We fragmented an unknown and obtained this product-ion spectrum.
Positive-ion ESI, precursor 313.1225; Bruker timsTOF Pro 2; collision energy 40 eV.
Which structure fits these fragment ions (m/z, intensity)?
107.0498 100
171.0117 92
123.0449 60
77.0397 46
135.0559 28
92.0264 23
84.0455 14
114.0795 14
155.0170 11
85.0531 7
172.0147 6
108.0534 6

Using [M+H]+, the arithmetic 313.1225 - 1.0073 gives 312.1152 Da for M.
Mass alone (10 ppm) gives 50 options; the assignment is C14H20N2O4S, error +2.7 ppm, RDBE 6.
Observed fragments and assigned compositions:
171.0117 C7H7O3S+, loss of C7H14N2O
107.0498 C7H7O+, loss of C7H14N2O3S
92.0264 C6H4O+, loss of C8H17N2O3S
84.0455 C4H6NO+, loss of C10H15NO3S
77.0397 C6H5+, loss of C8H16N2O4S; phenyl
Rough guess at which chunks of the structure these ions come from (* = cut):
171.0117 *S(=O)(=O)c1ccc(OC)cc1
107.0498 *c1ccc(OC)cc1
92.0264 *Oc1ccc(*)cc1
84.0455 *NC1CCOC1
Conclusion: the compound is COc1ccc(S(=O)(=O)N2CC(NC3CCOC3)C2)cc1, formula C14H20N2O4S.
